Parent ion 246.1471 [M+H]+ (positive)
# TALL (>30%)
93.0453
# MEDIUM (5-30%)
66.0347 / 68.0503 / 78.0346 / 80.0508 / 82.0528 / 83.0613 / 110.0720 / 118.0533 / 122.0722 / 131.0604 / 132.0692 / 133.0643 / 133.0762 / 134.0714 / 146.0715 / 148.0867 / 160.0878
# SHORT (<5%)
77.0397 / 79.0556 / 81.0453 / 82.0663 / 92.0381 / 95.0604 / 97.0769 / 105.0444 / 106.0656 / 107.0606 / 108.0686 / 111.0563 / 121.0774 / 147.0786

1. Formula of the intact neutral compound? C11H15N7
2. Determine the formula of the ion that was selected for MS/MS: C11H16N7+
3. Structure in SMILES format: Cc1cnc(N2CC(N)C(n3ccnn3)C2)nc1
4. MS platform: Bruker timsTOF Pro 2
5. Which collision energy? 60 eV
6. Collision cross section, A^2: 153.5
